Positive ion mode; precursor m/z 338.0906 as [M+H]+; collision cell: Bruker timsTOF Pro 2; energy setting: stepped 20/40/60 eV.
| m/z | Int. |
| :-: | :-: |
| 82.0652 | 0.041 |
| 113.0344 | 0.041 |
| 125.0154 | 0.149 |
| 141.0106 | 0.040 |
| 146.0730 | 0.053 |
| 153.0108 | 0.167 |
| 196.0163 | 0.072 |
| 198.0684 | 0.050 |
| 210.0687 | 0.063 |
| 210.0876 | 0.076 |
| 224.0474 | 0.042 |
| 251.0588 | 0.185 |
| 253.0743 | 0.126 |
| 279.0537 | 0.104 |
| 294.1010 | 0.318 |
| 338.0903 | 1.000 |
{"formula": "C15H16ClN3O4", "precursor_ion": "C15H17ClN3O4+", "diagnostic_ions": "125.0154 = chlorobenzyl", "rdbe": "9", "smiles": "Cc1nn(CC(=O)N2CCC(Oc3cccc(Cl)c3)C2)c(=O)o1"}
